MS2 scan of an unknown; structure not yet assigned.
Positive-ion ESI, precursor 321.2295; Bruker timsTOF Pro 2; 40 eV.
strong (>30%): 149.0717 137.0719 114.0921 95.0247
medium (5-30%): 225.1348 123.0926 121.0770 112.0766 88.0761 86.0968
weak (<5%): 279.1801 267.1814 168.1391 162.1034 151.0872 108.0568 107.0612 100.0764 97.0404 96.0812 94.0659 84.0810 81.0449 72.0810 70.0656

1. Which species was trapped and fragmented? [M+H]+
2. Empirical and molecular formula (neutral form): C17H28N4O2
3. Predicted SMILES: CC(C)n1nccc1C(=O)N(CC1CC1)CC1CN(C)CCO1
